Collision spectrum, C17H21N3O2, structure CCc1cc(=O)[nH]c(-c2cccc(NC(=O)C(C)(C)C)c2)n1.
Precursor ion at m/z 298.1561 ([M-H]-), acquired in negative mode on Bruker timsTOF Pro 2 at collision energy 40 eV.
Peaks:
strong, 30-100% at m/z 298.157 [C17H20N3O2-]; 213.091; 201.103 [C12H13N2O-].
medium, 5-30% at m/z 282.125 [C16H16N3O2-].
weak, 0-5% at m/z 240.077 [C13H10N3O2-]; 239.119; 226.062 [C12H8N3O2-]; 198.077; 186.079 [C11H10N2O-].
Collision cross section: 187.2
